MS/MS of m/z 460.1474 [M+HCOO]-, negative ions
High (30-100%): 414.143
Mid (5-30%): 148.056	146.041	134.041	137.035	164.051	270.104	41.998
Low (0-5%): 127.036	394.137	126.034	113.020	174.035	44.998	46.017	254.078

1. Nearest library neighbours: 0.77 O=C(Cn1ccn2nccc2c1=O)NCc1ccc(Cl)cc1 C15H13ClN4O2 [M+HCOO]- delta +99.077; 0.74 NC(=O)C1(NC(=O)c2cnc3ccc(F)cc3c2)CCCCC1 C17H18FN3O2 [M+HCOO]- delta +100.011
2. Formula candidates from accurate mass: C11H22F5N5O6 (+0.4 ppm), C12H27ClFN9S2 (-2.8 ppm), C22H20F3N3O2 (-3.8 ppm); 71 CHNOPSFCl formulas within 5 ppm
3. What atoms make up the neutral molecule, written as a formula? C22H20F3N3O2
4. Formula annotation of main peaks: 414.143 C22H19F3N3O2-; 394.137 C22H18F2N3O2-; 148.056 C9H7FN-; 146.041 C9H5FN-; 137.035 C6H5N2O2-; 134.041 C8H5FN-; 127.036 C7H5F2-; 41.998 CNO-
5. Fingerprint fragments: 41.998 = cyanate
6. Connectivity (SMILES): O=C(Cc1c[nH]c2ccc(F)cc12)NC1CCCN(Cc2ccc(F)cc2F)C1=O
7. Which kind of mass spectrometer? Orbitrap ID-X
8. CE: NCE 15/20/60 merged
